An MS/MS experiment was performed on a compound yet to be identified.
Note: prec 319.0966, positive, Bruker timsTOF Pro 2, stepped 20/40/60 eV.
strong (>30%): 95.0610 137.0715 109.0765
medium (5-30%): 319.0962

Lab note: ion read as [M+H]+, so M = 319.0966 - 1.0073 = 318.0893 Da.
74 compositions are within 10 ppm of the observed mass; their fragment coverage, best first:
C8H15ClN10S +0.9 ppm, 100%
C11H8F2N10 -2.6 ppm, 100%
C15H15ClN4O2 +3.0 ppm, 100%
The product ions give C15H15ClN4O2 and C11H8F2N10 the same support; formula: C15H15ClN4O2 (+3.0 ppm, RDBE 10).
Top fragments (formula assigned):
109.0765 C6H9N2+, loss of C9H7ClN2O2
95.0610 C5H7N2+, loss of C10H9ClN2O2
Proposed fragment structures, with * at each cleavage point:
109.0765 *CCc1ccn(C)n1
95.0610 *Cc1ccn(C)n1
We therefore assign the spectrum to COc1c(Cl)cccc1-c1noc(CCc2ccn(C)n2)n1, a compound of formula C15H15ClN4O2.
